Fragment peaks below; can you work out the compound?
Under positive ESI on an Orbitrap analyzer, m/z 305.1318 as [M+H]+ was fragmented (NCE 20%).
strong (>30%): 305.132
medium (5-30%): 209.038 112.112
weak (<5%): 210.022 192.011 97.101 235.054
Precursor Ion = C16H21N2O2S+
Formula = C16H20N2O2S
Smiles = CC1CCCC(C)N1S(=O)(=O)c1cccc2cccnc12
